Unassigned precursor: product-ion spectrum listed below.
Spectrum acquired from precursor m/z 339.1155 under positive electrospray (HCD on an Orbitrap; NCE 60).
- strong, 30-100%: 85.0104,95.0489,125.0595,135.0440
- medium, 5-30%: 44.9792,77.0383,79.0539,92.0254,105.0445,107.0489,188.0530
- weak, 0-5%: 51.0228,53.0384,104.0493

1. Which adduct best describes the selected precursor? [M+H]+
2. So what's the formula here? C19H18N2O2S
3. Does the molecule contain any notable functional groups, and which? amide, methoxy, benzene ring, thiazole
4. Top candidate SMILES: COc1cccc(C(=O)NCCc2csc(-c3ccccc3)n2)c1
